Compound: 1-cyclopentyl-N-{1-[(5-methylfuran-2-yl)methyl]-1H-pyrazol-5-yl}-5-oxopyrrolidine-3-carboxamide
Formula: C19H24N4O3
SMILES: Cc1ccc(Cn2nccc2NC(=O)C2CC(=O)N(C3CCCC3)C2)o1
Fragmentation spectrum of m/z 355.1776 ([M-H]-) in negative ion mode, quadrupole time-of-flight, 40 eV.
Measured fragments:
over 30%: 355.1790,261.1367,178.0873,82.0415. 5 to 30%: 176.0823,166.0870,164.0462,138.0916,108.0206. up to 5%: 163.0388,134.0723.
